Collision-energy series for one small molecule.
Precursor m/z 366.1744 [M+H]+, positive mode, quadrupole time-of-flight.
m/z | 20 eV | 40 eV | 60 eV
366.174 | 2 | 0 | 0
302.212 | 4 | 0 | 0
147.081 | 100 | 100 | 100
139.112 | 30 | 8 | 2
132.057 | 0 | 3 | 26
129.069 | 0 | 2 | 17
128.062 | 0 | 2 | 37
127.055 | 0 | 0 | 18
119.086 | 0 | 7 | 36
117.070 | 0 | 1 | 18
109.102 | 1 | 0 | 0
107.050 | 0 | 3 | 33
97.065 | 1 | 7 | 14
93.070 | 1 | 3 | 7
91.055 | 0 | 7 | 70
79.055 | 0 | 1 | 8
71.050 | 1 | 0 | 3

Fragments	147.081 C10H11O+; 139.112 C9H15O+; 132.057 C9H8O+; 128.062 C10H8+; 127.055 C10H7+; 119.086 C9H11+; 117.070 C9H9+; 107.050 C7H7O+
Formula	C19H27NO4S
Smiles	CC1(C)CN(S(=O)(=O)CCc2ccc3c(c2)CCO3)C1C1CCCO1
